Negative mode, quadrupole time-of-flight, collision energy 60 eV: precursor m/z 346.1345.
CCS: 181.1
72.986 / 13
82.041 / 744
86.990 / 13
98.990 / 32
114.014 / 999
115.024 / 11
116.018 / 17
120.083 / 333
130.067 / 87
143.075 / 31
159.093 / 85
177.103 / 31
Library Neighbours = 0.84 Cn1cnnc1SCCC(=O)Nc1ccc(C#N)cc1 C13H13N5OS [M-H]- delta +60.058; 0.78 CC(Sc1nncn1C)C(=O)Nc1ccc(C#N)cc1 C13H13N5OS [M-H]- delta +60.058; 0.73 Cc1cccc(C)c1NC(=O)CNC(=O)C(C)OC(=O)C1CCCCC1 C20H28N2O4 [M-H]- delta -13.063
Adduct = [M-H]-
Candidate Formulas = C16H21N5O2S (+0.5 ppm), C11H22ClN9S (+3.0 ppm), C8H20ClF2N9O2 (+6.1 ppm), C20H23ClFNO (-9.9 ppm); 63 CHNOPSFCl formulas within 10 ppm
Formula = C16H21N5O2S
Fragments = 177.103 C10H13N2O-, 159.093 C10H11N2-, 143.075 C10H9N-, 130.067 C9H8N-, 120.083 C8H10N-, 114.014 C3H4N3S-, 98.990 C4H3OS-, 82.041 C3H4N3-
Groups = amide, thioether, benzene ring
Smiles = Cc1cccc(C)c1NC(=O)CNC(=O)C(C)Sc1nncn1C
